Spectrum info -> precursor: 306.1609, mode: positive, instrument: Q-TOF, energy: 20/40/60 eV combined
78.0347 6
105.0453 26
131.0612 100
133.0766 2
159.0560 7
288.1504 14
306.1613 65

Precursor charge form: [M+H]+. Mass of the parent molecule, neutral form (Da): 305.1528. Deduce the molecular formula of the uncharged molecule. C19H19N3O. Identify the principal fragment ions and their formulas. 288.1504 C19H18N3+; 159.0560 C9H7N2O+; 131.0612 C8H7N2+. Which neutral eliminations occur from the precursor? H2O (water) to 288.1504. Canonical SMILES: O=C(Cc1cn2ccccc2n1)Nc1cccc2c1CCCC2.
